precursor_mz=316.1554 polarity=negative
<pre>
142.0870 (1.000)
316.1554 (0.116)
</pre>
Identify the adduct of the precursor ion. [M-H]-. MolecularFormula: C18H23NO4. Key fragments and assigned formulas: 142.0870 C7H12NO2-. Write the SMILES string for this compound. CC1CC(C(=O)O)CN(C(=O)Cc2ccc3c(c2)CCCO3)C1. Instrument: Orbitrap ID-X. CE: NCE 20/30/60 merged.
